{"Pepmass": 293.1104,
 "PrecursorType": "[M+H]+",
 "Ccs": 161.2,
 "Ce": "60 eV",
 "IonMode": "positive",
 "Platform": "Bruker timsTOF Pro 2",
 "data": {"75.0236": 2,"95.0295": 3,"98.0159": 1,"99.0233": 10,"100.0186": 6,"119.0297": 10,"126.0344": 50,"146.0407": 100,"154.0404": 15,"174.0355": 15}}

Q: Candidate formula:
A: C15H14F2N2O2
Q: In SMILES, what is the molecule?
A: O=C(c1cc(F)cc2cccnc12)N1CCOC(CF)C1
